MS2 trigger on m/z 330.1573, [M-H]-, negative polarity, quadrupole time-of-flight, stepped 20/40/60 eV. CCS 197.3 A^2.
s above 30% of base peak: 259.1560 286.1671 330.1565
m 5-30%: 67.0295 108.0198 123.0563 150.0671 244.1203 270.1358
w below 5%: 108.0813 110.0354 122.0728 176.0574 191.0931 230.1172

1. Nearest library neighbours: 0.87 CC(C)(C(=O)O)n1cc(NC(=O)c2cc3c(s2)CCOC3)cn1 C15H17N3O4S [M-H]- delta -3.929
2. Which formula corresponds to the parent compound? C16H21N5O3
3. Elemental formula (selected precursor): C16H20N5O3-
4. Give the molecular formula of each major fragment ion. 286.1671 C15H20N5O-, 270.1358 C14H16N5O-, 244.1203 C12H14N5O-
5. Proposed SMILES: CC(C)(C(=O)O)n1cc(NC(=O)c2ccnn2C2CCCC2)cn1
6. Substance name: 2-[4-(1-cyclopentyl-1H-pyrazole-5-amido)-1H-pyrazol-1-yl]-2-methylpropanoic acid
